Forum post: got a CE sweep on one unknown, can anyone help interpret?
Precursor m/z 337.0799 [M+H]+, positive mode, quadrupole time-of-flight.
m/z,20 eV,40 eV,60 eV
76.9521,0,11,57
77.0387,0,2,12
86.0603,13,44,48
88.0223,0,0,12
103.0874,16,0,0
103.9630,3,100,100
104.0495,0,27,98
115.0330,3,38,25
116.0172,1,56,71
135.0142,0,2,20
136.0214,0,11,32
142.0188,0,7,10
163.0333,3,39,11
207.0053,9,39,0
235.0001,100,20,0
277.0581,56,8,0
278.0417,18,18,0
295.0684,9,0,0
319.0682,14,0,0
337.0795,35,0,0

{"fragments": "319.0682 C14H15N4OS2+; 278.0417 C12H12N3OS2+; 277.0581 C12H13N4S2+; 235.0001 C10H7N2OS2+; 207.0053 C9H7N2S2+; 163.0333 C8H7N2S+; 142.0188 C5H6N2OS+; 116.0172 C4H6NOS+", "formula": "C14H16N4O2S2", "smiles": "CC(=O)NCCNC(=O)CSc1nc(-c2ccccc2)ns1"}
